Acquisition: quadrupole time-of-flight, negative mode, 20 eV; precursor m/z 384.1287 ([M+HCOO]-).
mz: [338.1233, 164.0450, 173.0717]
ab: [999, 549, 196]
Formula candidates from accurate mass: C17H22FNO3S (+0.2 ppm), C15H16F3N5O (-0.6 ppm), C15H22ClN5S (+6.1 ppm); 50 CHNOPSFCl formulas within 10 ppm. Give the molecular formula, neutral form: C15H16F3N5O. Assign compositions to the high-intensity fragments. 338.1233 C15H15F3N5O-; 173.0717 C10H9N2O-; 164.0450 C5H5F3N3-. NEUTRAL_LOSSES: CH2O2 (formic acid from the adduct) to 338.1233. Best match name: 3-[1-methyl-3-(trifluoromethyl)-1H-pyrazol-4-yl]-1-[(8S)-5,6,7,8-tetrahydroquinolin-8-yl]urea. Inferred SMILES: Cn1cc(NC(=O)NC2CCCc3cccnc32)c(C(F)(F)F)n1.
